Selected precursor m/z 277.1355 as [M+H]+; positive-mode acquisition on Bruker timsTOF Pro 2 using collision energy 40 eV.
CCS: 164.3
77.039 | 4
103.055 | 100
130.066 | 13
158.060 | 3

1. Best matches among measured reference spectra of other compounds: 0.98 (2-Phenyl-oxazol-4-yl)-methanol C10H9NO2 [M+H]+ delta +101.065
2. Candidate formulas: C15H17FN2O2 (+3.0 ppm), C13H22FO3P (-3.0 ppm), C12H21ClF4 (+5.2 ppm), C10H20N4O3S (+9.5 ppm); 19 CHNOPSFCl formulas within 10 ppm
3. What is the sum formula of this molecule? C15H17FN2O2
4. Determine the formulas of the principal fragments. 158.060 C10H8NO+, 130.066 C9H8N+
5. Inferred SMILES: c1cccc(-c2nc(CN3CC(F)CC3CO)co2)c1
